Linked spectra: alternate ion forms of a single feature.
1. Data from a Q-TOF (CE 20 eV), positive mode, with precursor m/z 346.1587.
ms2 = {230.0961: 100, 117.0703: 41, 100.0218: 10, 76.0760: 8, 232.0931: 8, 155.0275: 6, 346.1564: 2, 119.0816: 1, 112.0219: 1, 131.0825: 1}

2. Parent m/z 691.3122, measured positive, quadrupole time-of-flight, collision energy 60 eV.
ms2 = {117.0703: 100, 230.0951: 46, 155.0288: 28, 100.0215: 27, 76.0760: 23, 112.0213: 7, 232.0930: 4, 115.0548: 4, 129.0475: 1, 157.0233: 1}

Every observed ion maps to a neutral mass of 345.1514 from 346.1587 as [M+H]+; 345.1525 from 691.3122 as [2M+H]+.
Formula: C18H23N3O2S
Fragments: from the [M+H]+ precursor, 230.0961 C9H16N3O2S+; 155.0275 C6H7N2OS+; 117.0703 C9H9+; 100.0218 C4H6NS+; 76.0760 C3H10NO+
Smiles: Cc1ncc(CNC(=O)N(CCCO)C2CCc3ccccc32)s1
